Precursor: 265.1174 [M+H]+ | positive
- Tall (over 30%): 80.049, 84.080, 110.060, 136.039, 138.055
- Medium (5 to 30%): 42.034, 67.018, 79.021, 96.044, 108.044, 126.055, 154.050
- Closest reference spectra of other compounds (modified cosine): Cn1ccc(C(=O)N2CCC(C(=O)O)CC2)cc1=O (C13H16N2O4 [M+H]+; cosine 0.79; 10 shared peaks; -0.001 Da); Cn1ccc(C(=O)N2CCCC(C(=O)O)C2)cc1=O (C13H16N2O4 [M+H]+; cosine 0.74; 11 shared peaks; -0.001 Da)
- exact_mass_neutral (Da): 264.1110
- Which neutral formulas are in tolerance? C8H17ClN6O2 (-0.1 ppm), C7H17N6O3P (+0.6 ppm), C8H16F4N2O3 (+1.6 ppm), C13H16N2O4 (-3.3 ppm), C12H19F2O2P (+4.0 ppm); 8 CHNOPSFCl formulas within 5 ppm
- Empirical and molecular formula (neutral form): C13H16N2O4
- Top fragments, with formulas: 138.055 C7H8NO2+; 136.039 C7H6NO2+; 110.060 C6H8NO+; 84.080 C5H10N+; 80.049 C5H6N+
- What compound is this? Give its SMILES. Cn1ccc(C(=O)N2CCCCC2C(=O)O)cc1=O
- Which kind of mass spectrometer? Orbitrap ID-X
- Collision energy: NCE 60
